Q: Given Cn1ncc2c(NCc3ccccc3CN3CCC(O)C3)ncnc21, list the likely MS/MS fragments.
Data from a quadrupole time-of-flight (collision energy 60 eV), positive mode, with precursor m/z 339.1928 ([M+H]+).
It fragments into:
(77.0386,38),(79.0544,15),(91.0543,23),(93.0702,50),(103.0545,57),(105.0701,100),(120.0813,43),(133.0513,50)
Ion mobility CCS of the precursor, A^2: 177.3
